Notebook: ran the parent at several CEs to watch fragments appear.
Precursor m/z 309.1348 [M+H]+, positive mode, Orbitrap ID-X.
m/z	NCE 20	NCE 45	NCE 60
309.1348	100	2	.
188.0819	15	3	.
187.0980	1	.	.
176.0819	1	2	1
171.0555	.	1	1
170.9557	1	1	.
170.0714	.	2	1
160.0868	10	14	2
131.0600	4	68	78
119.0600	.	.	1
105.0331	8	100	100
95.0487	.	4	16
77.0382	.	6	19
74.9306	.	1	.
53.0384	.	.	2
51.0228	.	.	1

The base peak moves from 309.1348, C17H17N4O2+, at the lowest energy to 105.0331, C7H5O+, at the highest.
fragments: 188.0819 C10H10N3O+; 160.0868 C9H10N3+; 131.0600 C8H7N2+; 105.0331 C7H5O+; 77.0382 C6H5+
formula: C17H16N4O2
smiles: NC(=O)Cn1c(CNC(=O)c2ccccc2)nc2ccccc21
